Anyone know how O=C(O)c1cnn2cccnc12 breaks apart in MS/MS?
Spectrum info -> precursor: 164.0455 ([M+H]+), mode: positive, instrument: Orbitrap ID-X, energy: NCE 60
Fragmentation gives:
strong (>30%): 64.0179 146.0347 91.0288 56.0492 97.0394 82.0284 118.0397 108.0553 164.0452 109.0394
medium (5-30%): 136.0503 81.0444 66.0335 67.0287 52.0180 41.0385 55.0176
